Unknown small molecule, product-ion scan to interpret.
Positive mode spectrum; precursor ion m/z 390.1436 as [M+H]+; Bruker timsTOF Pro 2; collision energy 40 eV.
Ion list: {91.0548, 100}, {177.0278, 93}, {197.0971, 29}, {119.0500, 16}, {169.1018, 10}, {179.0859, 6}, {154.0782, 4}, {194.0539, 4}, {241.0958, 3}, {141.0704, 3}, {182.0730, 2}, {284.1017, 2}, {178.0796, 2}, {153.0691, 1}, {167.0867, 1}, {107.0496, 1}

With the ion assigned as [M+H]+, the free molecule has mass 390.1436 - 1.0073 = 389.1363.
Mass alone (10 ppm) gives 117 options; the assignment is C20H18F3N3O2, error +3.1 ppm, RDBE 12.
Reading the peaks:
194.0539 C6H7F3N3O+, loss of C14H12O
179.0859 C14H11+, loss of C6H8F3N3O2
177.0278 C6H4F3N2O+, loss of C14H15NO
Bond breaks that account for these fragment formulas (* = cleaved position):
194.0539 *NC(=O)c1cnn(CC(F)(F)F)c1
177.0278 *C(=O)c1cnn(CC(F)(F)F)c1
Compound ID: N-{[2-(benzyloxy)phenyl]methyl}-1-(2,2,2-trifluoroethyl)-1H-pyrazole-4-carboxamide; molecular formula C20H18F3N3O2; SMILES c1ccccc1COc1ccccc1CNC(=O)c1cnn(CC(F)(F)F)c1
